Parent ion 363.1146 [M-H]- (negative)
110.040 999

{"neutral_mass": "364.1223", "formula": "C21H17FN2O3", "groups": "amide; carbamate; benzene ring; aryl fluoride", "smiles": "O=C(NCC1CN(c2ccc(F)cc2)C(=O)O1)c1cccc2ccccc12", "instrument": "Orbitrap ID-X", "collision_energy": "NCE 60%"}
